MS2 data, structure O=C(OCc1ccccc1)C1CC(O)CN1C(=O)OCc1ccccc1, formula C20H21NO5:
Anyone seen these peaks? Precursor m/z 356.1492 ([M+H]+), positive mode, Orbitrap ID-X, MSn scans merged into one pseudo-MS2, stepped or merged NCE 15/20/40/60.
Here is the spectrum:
strong (>30%): 91.0541 65.0385 181.1010
medium (5-30%): 165.0699 312.1593 166.0777 86.0599
weak (<5%): 141.0698 220.0968 63.0228 51.0229 132.0654 68.0494 115.0542 178.0779 179.0856
